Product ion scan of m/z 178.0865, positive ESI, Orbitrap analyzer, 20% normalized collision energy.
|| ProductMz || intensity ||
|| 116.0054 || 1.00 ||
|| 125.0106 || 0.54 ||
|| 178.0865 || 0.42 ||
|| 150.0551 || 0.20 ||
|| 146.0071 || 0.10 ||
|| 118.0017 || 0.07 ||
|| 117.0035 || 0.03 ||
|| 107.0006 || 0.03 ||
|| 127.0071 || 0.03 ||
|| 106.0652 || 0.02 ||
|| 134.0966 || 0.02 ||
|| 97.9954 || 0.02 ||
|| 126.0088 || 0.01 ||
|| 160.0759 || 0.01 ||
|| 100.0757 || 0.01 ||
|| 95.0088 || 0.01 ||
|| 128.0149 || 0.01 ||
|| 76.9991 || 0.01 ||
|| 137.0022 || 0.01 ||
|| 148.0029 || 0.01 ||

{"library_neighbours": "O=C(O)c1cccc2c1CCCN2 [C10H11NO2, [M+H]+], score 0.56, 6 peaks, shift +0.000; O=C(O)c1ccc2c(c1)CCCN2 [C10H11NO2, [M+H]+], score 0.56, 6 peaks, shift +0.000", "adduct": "[M+H-H2O]+", "neutral_mass": "195.0895", "formula": "C10H13NO3", "precursor_ion": "C10H12NO2+", "fragments": "150.0551 C8H8NO2+", "neutral_losses": "C2H4 (ethylene) to 150.0551", "smiles": "O=C(O)c1ccc(CN2CCCC2)o1"}
